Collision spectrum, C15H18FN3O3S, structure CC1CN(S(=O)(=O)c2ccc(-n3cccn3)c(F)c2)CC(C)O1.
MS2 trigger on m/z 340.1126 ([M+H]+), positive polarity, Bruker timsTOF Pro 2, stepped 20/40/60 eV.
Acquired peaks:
[70.066 99](C4H8N+)  [98.097 275](C6H12N+)  [107.030 48]  [108.037 75]  [114.092 59](C6H12NO+)  [115.042 121]  [115.099 198](C6H13NO+)  [133.045 46]  [134.041 163]  [135.046 149]  [141.045 43](C9H5N2+)  [142.053 100]  [161.052 451](C9H6FN2+)  [162.059 935](C6H12NO2S+)  [177.046 263]  [209.018 106](C9H6FN2OS+)  [225.013 182](C9H6FN2O2S+)  [243.024 120]  [322.103 45](C15H17FN3O2S+)  [340.113 1000](C15H19FN3O3S+)
